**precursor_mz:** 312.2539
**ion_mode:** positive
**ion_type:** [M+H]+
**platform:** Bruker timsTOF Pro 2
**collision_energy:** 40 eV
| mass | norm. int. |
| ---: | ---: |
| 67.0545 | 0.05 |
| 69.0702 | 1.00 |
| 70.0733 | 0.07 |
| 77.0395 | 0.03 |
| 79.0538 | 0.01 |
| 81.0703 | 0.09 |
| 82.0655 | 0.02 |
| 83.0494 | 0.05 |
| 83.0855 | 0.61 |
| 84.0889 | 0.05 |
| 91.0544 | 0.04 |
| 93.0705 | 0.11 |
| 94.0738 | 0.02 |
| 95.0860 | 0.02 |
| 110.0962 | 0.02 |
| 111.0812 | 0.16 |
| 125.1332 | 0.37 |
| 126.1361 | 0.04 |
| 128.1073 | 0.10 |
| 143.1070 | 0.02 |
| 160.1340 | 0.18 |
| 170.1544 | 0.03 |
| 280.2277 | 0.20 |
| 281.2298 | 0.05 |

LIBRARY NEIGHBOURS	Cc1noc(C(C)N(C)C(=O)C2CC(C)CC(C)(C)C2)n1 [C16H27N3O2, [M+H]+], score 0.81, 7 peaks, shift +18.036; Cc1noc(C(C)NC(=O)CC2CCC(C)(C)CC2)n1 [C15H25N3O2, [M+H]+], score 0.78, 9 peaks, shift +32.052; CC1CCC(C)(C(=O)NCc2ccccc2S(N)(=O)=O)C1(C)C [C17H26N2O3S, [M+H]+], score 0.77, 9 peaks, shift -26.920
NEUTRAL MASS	311.2460
CANDIDATE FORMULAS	C18H33NO3 (+1.9 ppm), C16H30FN5 (-6.1 ppm), C13H31F2N5O (-9.8 ppm); 5 CHNOPSFCl formulas within 10 ppm
FORMULA	C18H33NO3
GROUPS	amide; methoxy
SMILES	C1(C)(C)CC(C)CC(C(=O)NC(COC)C2CCOCC2)C1
